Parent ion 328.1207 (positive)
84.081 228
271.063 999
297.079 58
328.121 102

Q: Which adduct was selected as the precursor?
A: [M+H]+
Q: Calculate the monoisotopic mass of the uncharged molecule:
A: 327.1138
Q: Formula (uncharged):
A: C18H18ClN3O
Q: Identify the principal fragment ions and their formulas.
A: 297.079 C17H14ClN2O+; 271.063 C15H12ClN2O+; 84.081 C5H10N+
Q: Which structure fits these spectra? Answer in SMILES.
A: CN1CCN(C2=Nc3ccccc3Oc3ccc(Cl)cc32)CC1
Q: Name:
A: loxapine
Q: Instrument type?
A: Orbitrap ID-X
Q: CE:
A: NCE 30%
